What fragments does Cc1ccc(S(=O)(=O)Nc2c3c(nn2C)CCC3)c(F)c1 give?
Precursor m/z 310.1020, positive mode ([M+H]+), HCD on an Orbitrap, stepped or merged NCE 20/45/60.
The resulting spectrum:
136.0871 <100>; 310.1024 <58>; 137.0949 <32>; 109.0760 <9>; 107.0603 <4>; 119.0603 <2>
